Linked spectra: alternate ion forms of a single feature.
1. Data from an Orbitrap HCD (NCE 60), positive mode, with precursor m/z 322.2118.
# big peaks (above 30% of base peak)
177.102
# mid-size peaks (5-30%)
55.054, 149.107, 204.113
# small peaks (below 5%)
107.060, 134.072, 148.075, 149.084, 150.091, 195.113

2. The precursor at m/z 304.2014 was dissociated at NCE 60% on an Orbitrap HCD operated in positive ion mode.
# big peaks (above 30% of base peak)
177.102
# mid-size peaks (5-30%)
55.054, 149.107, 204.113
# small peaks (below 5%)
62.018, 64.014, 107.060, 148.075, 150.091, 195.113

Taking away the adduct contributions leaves 321.2045 from 322.2118 as [M+H]+, 321.2047 from 304.2014 as [M+H-H2O]+.
{"formula": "C17H27N3O3", "fragments": "from the [M+H-H2O]+ precursor, 204.113 C11H14N3O+, 177.102 C10H13N2O+, 149.107 C9H13N2+, 55.054 C4H7+", "smiles": "CCC(C)C(CO)NC(=O)Cn1nc2c(cc1=O)CCCCC2"}
